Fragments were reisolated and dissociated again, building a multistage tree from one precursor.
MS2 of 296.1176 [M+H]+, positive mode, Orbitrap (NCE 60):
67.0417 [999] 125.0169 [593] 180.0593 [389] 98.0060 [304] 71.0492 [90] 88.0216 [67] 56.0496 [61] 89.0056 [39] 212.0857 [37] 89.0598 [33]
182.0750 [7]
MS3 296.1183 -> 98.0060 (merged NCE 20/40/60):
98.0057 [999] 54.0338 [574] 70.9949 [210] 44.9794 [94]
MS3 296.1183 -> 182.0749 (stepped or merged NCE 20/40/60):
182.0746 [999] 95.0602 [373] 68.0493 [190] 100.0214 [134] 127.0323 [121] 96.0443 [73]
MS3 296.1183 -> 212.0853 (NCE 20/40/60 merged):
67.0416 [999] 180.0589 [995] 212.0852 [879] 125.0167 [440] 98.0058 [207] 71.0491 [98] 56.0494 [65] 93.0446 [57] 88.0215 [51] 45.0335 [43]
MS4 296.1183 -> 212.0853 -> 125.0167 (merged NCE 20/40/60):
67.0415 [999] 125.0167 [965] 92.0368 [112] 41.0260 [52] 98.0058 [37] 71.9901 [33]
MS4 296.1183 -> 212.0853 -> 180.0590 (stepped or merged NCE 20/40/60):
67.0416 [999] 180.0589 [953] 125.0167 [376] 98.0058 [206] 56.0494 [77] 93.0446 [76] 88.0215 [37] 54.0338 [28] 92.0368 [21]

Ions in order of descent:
C12H18N5O2S+ -(C8H14N4O2)-> C4H4NS+
C12H18N5O2S+ -(C4H6N2O2)-> C8H12N3S+
C12H18N5O2S+ -(C3H4N2O)-> C9H14N3OS+ -(C4H9NO)-> C5H5N2S+
C12H18N5O2S+ -(C3H4N2O)-> C9H14N3OS+ -(CH4O)-> C8H10N3S+
What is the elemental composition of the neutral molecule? C12H17N5O2S. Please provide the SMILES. CCc1nsc(N2CC(OC)CC2c2nnc(C)o2)n1. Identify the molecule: 2-[(2R,4S)-1-(3-ethyl-1,2,4-thiadiazol-5-yl)-4-methoxypyrrolidin-2-yl]-5-methyl-1,3,4-oxadiazole.
